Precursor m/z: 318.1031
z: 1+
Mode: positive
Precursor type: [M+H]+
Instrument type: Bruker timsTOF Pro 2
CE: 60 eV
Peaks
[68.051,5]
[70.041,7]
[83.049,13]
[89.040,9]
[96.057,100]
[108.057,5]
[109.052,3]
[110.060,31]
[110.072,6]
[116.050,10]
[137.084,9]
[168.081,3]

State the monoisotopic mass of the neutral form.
317.0946
State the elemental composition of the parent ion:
C14H16N5O2S+
Peak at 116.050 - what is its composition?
C8H6N+
Molecular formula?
C14H15N5O2S
Q: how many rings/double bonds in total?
10
Substructures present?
nitrile; sulfonamide; benzene ring; pyrrolidine
Connectivity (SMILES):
Cc1cccc(S(=O)(=O)N2CCC(c3nnc[nH]3)C2)c1C#N
What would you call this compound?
2-methyl-6-{[3-(4H-1,2,4-triazol-3-yl)pyrrolidin-1-yl]sulfonyl}benzonitrile
